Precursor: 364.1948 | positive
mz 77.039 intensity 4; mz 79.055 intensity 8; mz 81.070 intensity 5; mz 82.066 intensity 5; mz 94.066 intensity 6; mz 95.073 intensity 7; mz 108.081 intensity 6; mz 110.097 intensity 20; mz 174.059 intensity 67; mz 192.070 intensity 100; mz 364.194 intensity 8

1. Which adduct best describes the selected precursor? [M+H]+
2. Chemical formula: C20H29NO3S
3. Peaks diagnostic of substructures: 77.039 = phenyl
4. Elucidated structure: O=S1(=O)CCC(O)(CN2CC3(CCCCC3)C2c2ccccc2)CC1
5. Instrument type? Bruker timsTOF Pro 2
6. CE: stepped 20/40/60 eV
7. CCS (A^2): 190.8
